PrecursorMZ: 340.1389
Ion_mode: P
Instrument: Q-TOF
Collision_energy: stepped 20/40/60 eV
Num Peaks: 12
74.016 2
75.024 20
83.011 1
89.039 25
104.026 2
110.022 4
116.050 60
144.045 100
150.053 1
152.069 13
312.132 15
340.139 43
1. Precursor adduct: [M+H]+
2. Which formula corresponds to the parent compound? C15H16F3N5O
3. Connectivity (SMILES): O=C(NC1CCN(CC(F)(F)F)C1)c1cccc(-n2ccnn2)c1
